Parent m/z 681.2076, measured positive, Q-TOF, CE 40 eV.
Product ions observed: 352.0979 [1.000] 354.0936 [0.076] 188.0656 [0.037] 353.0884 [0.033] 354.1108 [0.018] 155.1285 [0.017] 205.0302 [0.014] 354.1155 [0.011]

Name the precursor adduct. [2M+Na]+
Exact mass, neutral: 329.1086
Formula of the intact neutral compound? C18H19NO3S
Resolved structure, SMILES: Cc1ccsc1C1CC1C(=O)NC(Cc1ccccc1)C(=O)O
